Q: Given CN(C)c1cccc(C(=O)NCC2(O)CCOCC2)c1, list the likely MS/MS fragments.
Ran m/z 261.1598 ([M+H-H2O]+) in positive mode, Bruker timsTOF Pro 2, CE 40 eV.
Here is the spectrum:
strong (>30%): 120.082 [C8H10N+]
medium (5-30%): 77.040 [C6H5+] 79.055 [C6H7+] 91.056 [C7H7+] 104.051 [C7H6N+] 105.059 [C7H7N+] 148.077 [C9H10NO+]
Collision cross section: 170.3
